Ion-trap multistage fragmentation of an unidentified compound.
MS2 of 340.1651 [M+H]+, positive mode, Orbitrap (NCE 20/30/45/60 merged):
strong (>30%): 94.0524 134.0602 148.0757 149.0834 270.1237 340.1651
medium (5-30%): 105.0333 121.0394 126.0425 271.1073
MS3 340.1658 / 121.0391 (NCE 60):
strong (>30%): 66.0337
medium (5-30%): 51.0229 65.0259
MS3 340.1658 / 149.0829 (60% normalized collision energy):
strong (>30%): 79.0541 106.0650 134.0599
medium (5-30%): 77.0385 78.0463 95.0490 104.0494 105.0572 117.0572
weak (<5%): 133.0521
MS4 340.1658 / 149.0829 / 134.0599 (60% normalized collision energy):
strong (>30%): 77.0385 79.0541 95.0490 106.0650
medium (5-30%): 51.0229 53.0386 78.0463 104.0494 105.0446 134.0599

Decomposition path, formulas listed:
C19H22N3O3+, minus C13H17NO2 gives C6H5N2O+
C19H22N3O3+, minus C10H11N2O2 gives C9H11NO+, minus CH3 gives C8H8NO+
- Formula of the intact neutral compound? C19H21N3O3
- Candidate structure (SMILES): COc1ccc2c(c1)CCN2C(=O)c1ccnc(NC(=O)C(C)C)c1
